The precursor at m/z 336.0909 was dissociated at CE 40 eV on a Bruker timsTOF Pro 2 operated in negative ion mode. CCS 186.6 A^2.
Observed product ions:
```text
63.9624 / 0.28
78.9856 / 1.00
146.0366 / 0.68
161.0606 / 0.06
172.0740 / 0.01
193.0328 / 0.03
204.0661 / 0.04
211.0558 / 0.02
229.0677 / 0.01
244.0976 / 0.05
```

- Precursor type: [M-H]-
- State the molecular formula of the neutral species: C16H19NO5S
- Give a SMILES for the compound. C(=O)(NC1(C)CCS(=O)(=O)C1)c1c(C)oc2ccc(OC)cc12
